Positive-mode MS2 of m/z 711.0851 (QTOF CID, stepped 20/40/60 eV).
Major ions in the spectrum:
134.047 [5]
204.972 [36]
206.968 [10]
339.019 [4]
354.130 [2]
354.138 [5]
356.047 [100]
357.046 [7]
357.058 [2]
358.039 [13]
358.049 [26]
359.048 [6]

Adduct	[2M+H]+
Formula	C14H14ClN3O4S
Precursor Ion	C28H29Cl2N6O8S2+
Fragments	204.972 C7H6ClO3S+
Smiles	c1c(NC(N)=O)cccc1NS(=O)(=O)c1ccc(OC)c(Cl)c1
